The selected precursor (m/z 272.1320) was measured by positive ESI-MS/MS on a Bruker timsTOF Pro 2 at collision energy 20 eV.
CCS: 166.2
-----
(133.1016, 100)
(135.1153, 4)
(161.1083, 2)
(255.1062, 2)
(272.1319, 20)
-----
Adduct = [M+H]+
Candidate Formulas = C13H19ClFN3 (-1.6 ppm), C13H21NO3S (+1.9 ppm), C7H22N5O2PS (+5.7 ppm), C10H20ClF2N3O (-5.8 ppm); 15 CHNOPSFCl formulas within 10 ppm
Formula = C13H21NO3S
Precursor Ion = C13H22NO3S+
Smiles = Cc1cc(C)c(C)c(S(=O)(=O)NCC(C)O)c1C
